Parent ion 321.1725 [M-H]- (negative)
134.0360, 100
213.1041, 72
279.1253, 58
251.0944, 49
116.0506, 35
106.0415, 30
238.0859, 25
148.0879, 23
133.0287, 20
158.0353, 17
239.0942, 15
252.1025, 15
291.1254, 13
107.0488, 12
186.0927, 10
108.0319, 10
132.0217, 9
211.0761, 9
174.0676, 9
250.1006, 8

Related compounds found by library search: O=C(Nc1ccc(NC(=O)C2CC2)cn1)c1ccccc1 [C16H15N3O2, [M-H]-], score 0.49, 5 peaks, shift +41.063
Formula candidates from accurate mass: C19H22N4O (+1.3 ppm), C19H30S2 (+2.7 ppm), C16H28F2O2S (+6.1 ppm), C12H27N4O4P (+8.6 ppm), C16H32ClO2P (-9.5 ppm); 25 CHNOPSFCl formulas within 10 ppm
Write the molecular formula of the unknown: C19H22N4O
Which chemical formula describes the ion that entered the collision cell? C19H21N4O-
Write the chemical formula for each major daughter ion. 279.1253 C16H15N4O-, 251.0944 C14H11N4O-, 238.0859 C13H10N4O-, 148.0879 C8H10N3-, 134.0360 C6H4N3O-, 133.0287 C6H3N3O-, 116.0506 C8H6N-, 106.0415 C5H4N3-
Suggested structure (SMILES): O=C(Nc1cnc(CC2CC2)nc1)c1cccc(N2CCCC2)c1
Which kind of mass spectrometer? Bruker timsTOF Pro 2
Energy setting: 60 eV
CCS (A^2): 192.7
